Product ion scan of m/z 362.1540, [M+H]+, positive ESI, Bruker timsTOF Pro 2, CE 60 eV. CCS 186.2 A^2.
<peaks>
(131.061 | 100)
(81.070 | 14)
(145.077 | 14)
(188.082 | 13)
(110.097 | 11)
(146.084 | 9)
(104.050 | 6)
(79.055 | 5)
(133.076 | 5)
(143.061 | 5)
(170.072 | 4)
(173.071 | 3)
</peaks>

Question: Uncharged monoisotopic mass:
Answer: 361.1460
Question: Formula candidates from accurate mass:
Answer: C11H23N9OS2 (+0.1 ppm), C14H26ClF2NO5 (-0.1 ppm), C18H23N3O3S (+2.0 ppm), C15H27ClF3NOS (+3.7 ppm), C11H23F3N5O3P (-6.5 ppm); 78 CHNOPSFCl formulas within 10 ppm
Question: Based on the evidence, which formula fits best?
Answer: C18H23N3O3S
Question: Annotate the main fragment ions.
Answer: 188.082 C10H10N3O+, 146.084 C9H10N2+, 145.077 C9H9N2+, 131.061 C8H7N2+, 110.097 C7H12N+, 104.050 C7H6N+, 81.070 C6H9+, 79.055 C6H7+
Question: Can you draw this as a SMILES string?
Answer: CSCc1nc2ccccc2n1CC(=O)NC1(C(=O)O)CCCCC1
